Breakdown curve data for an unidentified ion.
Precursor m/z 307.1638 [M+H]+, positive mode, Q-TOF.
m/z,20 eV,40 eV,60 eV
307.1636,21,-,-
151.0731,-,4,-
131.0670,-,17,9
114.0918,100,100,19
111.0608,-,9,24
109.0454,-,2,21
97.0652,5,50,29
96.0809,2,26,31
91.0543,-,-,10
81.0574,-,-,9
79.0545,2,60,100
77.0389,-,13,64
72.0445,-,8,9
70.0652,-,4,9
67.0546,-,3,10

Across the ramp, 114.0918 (C6H12NO+) is the base peak at the low end and 79.0545 (C6H7+) at the high end.
Annotate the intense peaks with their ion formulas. 131.0670 C7H9F2+; 114.0918 C6H12NO+; 111.0608 C7H8F+; 97.0652 C6H9O+; 96.0809 C6H10N+; 79.0545 C6H7+; 77.0389 C6H5+; 67.0546 C5H7+
Molecular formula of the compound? C14H21F3N2O2
Structure, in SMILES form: O=C(NC1CCCC(C(F)(F)F)C1)NC1CC2CCC1O2
